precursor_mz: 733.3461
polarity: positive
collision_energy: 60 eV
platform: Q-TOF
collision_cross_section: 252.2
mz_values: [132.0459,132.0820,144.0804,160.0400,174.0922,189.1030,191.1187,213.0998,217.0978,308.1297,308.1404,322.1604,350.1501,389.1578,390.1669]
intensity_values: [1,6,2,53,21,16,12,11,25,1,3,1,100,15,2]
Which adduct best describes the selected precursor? [2M+H]+. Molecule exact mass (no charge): 366.1692. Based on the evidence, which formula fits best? C20H22N4O3. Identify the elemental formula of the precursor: C40H45N8O6+. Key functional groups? amide; urea; benzene ring. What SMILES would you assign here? CC(=O)Nc1cccc2c1CCN(C(=O)Nc1ccc(C)c(C(N)=O)c1)C2.
